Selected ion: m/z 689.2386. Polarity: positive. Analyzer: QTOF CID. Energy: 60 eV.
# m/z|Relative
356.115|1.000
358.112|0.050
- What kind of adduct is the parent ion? [2M+Na]+
- Molecular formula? C17H20ClN3O2
- PRECURSOR_FORMULA: C34H40Cl2N6NaO4+
